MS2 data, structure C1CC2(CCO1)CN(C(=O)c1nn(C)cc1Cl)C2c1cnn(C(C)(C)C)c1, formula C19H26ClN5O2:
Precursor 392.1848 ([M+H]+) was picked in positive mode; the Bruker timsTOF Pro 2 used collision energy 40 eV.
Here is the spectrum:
**+++ (>30%)** 143.0010,165.1028
**++ (5-30%)** 221.1652
**+ (<5%)** 147.0924,172.0279
